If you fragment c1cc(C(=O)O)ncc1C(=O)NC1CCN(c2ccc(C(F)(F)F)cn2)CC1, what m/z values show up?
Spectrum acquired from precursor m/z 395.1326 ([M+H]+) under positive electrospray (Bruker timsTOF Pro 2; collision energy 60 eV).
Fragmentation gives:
78.0349 269
106.0294 299
128.0310 116 C6H4F2N+
143.0423 54
146.0218 379 C6H3F3N+
148.0375 70 C6H5F3N+
155.0422 242
175.0485 999 C7H6F3N2+
181.0587 52
185.0508 41
187.0481 42 C8H6F3N2+
201.0643 275 C9H8F3N2+
Collision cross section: 196.6
